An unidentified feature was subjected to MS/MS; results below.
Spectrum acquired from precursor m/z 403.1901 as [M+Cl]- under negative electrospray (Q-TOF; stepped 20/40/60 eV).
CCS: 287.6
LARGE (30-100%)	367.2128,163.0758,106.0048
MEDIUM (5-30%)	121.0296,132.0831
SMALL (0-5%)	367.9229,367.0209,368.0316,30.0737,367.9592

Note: [M+Cl]- assumed; M = 403.1901 - 34.9694 = 368.2207 Da.
Against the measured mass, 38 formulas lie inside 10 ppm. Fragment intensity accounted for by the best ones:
C16H29ClN8 +0.9 ppm, 97%
C21H28N4O2 -1.4 ppm, 97%
C14H28N10S -3.3 ppm, 97%
C19H27F3N4 +5.2 ppm, 97%
C17H24N10 +5.9 ppm, 97%
Coverage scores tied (C21H28N4O2, C17H24N10); formula set to C21H28N4O2 (-1.4 ppm, RDBE 10).
Explained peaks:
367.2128 C21H27N4O2-, loss of hydrogen chloride (ClH)
132.0831 C9H10N-, loss of C12H18ClN3O2
106.0048 C4N3O-, loss of C17H28ClNO
Fragments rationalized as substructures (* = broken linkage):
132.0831 *NCC(*)c1ccc(C)cc1
106.0048 *Nc1oc(*)nc1C#N
These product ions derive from N1(C(CNc2oc(CC(C)C)nc2C#N)c2ccc(C)cc2)CCOCC1, molecular formula C21H28N4O2.
